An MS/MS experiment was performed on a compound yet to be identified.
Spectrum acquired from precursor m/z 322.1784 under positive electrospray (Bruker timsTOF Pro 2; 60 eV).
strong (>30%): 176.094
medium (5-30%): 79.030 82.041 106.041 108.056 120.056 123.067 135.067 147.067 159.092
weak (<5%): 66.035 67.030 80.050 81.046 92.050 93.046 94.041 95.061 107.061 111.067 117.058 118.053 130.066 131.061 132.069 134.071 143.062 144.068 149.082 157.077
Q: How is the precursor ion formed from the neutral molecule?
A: [M+H]+
Q: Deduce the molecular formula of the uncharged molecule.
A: C17H19N7
Q: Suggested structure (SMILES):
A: n12nc(C)nc1nc(C)cc2N1CC(c2ncc(C3CC3)cn2)C1
Q: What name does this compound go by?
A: 5-cyclopropyl-2-(1-{2,5-dimethyl-[1,2,4]triazolo[1,5-a]pyrimidin-7-yl}azetidin-3-yl)pyrimidine
